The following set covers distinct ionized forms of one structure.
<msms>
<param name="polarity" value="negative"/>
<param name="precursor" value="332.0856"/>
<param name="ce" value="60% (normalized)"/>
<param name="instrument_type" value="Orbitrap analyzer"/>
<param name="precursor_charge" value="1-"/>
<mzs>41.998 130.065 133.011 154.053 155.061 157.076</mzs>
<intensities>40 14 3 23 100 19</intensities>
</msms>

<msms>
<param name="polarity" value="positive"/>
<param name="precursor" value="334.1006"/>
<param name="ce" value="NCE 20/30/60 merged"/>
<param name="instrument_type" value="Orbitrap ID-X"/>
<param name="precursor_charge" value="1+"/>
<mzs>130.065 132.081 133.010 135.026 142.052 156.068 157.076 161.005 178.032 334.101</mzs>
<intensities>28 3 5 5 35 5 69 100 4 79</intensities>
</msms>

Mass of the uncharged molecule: 333.0929 from 332.0856 as [M-H]-; 333.0933 from 334.1006 as [M+H]+.
FORMULA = C19H15N3OS
FRAGMENTS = from the [M-H]- precursor, 157.076 C10H9N2-, 155.061 C10H7N2-, 154.053 C10H6N2-, 130.065 C9H8N-, 41.998 CNO-
SMILES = Cc1[nH]c2ccccc2c1C=NNC(=O)c1csc2ccccc12
